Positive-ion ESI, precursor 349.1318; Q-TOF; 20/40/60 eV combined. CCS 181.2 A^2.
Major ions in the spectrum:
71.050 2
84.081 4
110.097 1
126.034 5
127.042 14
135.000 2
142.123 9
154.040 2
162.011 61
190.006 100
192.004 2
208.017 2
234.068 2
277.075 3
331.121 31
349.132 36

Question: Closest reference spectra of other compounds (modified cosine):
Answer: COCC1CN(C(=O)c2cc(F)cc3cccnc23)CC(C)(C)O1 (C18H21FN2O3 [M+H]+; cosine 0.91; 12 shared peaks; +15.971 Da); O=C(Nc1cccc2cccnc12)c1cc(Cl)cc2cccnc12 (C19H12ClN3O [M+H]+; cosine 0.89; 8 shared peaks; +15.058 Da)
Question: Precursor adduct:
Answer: [M+H]+
Question: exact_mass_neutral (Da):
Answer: 348.1241
Question: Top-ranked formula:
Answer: C18H21ClN2O3
Question: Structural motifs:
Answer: amide; methoxy; benzene ring; pyridine; morpholine; aryl chloride
Question: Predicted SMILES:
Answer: COCC1CN(C(=O)c2cc(Cl)cc3cccnc23)CC(C)(C)O1
